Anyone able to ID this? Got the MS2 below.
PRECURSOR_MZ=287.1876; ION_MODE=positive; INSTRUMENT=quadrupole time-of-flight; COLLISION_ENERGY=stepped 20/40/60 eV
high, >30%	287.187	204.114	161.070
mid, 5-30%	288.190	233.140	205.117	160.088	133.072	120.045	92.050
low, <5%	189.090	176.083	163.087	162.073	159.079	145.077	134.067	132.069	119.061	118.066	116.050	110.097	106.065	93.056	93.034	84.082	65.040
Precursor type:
[M+H]+
Neutral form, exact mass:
286.1794
Formula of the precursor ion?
C16H23N4O+
Fragment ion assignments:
204.114 C11H14N3O+, 161.070 C9H9N2O+, 92.050 C6H6N+
What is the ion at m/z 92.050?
C6H6N+
Which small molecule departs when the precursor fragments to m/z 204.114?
C5H9N
State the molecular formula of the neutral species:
C16H22N4O
What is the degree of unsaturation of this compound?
8
Functional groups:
amide; tertiary amine; pyrimidine
Name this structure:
4-cyclopropyl-2-methyl-N-[2-(1,2,3,6-tetrahydropyridin-1-yl)ethyl]pyrimidine-5-carboxamide
Inferred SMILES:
Cc1ncc(C(=O)NCCN2CC=CCC2)c(C2CC2)n1
